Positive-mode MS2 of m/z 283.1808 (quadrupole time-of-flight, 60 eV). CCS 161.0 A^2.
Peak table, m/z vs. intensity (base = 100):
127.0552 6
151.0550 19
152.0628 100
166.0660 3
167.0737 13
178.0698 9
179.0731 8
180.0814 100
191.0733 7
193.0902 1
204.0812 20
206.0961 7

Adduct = [M+H]+
Precursor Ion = C18H23N2O+
Fragments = 204.0812 C15H10N+, 180.0814 C13H10N+, 179.0731 C13H9N+, 167.0737 C12H9N+, 151.0550 C12H7+
Formula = C18H22N2O
Groups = alcohol, secondary amine, benzene ring, indole
Smiles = CC(C)NCC(O)Cn1c2ccccc2c2ccccc21
Name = 1-(9H-carbazol-9-yl)-3-[(propan-2-yl)amino]propan-2-ol
